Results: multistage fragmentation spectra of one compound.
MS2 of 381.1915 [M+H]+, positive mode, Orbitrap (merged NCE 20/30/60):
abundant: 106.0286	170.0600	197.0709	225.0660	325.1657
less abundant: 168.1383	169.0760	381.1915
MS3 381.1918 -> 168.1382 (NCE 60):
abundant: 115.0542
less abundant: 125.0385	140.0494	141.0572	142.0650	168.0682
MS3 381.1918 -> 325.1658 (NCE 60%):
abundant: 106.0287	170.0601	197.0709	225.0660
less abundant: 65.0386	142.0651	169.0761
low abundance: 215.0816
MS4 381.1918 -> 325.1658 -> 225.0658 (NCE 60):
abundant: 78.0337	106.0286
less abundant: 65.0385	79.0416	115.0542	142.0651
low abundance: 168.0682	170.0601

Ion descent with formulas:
C21H25N4O3+ -(C3H4O)-> C18H21N4O2+ -(C5H12N2)-> C13H9N2O2+
Question: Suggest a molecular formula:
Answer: C21H24N4O3
Question: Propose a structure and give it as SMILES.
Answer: CCC(=O)N1CCCN(C(=O)c2cccc(NC(=O)c3cccnc3)c2)CC1
